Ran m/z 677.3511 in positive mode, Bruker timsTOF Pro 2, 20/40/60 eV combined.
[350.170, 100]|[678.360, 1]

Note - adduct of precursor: [2M+Na]+
Molecular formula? C16H21N7O
Key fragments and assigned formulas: 350.170 C16H21N7NaO+
